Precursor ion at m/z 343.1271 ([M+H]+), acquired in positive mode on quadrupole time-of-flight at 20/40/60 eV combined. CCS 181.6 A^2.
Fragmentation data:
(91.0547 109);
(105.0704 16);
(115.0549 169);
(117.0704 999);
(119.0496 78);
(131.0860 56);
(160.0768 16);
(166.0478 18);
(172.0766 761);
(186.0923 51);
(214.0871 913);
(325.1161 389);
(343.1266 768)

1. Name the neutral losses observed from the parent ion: H2O (water) to 325.1161
2. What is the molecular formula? C16H17F3N2O3
3. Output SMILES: Cc1ccc(-c2cnc(CCC(=O)NCC(O)C(F)(F)F)o2)cc1
